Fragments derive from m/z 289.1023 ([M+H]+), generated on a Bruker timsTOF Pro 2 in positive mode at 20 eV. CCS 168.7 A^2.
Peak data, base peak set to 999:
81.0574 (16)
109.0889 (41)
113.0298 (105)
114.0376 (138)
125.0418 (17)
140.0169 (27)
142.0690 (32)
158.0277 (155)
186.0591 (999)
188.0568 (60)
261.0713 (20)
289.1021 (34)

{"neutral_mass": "288.0944", "precursor_ion": "C12H18FN2O3S+", "fragments": "142.0690 C7H12NS+, 114.0376 C5H8NS+, 113.0298 C5H7NS+", "formula": "C12H17FN2O3S", "rdbe": "5", "groups": "ester, urea, thiophene", "smiles": "CCOC(=O)c1sc(NC(=O)NCCCF)cc1C"}
